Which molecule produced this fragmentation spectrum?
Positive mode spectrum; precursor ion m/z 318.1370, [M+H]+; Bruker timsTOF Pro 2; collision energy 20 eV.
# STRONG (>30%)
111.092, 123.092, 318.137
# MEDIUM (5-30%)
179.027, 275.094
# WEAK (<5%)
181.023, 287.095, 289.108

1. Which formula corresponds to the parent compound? C17H20ClN3O
2. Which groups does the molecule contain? secondary amine; benzene ring; pyrazole; aryl chloride
3. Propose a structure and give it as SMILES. Cc1nn(C)c(C)c1CNCC1=Cc2cc(Cl)ccc2OC1
